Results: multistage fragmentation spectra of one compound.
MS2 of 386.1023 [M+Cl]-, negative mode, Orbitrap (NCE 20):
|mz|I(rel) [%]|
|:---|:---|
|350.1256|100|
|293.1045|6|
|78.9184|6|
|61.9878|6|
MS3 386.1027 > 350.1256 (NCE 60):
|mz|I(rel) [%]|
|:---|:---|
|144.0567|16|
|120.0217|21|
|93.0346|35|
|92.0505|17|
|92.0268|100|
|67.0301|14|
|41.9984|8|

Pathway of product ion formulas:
C18H17ClN5O3- -(ClH)-> C18H16N5O3-
Formula: C18H17N5O3
Smiles: NC(=O)COc1ccc(C(=O)NCc2ccnc(-n3ccnc3)c2)cc1
